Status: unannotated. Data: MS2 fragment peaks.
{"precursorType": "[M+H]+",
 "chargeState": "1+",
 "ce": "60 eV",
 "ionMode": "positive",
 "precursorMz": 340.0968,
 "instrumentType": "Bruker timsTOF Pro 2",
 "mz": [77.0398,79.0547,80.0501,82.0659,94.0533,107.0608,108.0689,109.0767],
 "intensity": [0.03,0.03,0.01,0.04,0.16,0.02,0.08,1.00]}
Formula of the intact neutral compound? C14H17N3O5S. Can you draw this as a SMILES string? CCc1cc(CNS(=O)(=O)c2ccc(C(=O)O)c(OC)c2)[nH]n1.
